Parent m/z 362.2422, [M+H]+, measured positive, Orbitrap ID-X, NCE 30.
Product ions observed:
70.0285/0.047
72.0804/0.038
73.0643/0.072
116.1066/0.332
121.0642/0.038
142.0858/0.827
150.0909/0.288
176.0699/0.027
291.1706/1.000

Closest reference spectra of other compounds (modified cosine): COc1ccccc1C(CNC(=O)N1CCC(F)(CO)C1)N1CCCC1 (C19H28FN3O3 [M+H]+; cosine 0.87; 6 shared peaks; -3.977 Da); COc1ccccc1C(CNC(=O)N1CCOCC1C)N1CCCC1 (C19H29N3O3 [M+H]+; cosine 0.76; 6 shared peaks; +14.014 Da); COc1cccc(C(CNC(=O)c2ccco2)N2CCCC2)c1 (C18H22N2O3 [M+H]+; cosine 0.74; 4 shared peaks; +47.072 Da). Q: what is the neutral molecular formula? C20H31N3O3. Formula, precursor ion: C20H32N3O3+. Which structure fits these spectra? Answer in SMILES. c1(OC)ccc(C(CNC(=O)N2CCOC(C)(C)C2)N2CCCC2)cc1.
